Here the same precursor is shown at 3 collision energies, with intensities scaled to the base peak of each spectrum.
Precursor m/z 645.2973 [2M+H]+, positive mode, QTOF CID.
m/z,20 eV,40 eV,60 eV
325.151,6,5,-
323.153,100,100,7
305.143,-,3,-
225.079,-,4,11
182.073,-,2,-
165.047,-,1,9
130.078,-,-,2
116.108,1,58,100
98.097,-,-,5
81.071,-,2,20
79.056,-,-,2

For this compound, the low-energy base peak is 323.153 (C17H24ClN2O2+) and the high-energy base peak is 116.108 (C6H14NO+).
{"fragments": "323.153 C17H24ClN2O2+, 225.079 C11H14ClN2O+, 116.108 C6H14NO+, 81.071 C6H9+", "formula": "C17H23ClN2O2", "smiles": "O=C(NC1CCC(CO)C1)NC1CC(c2cccc(Cl)c2)C1"}
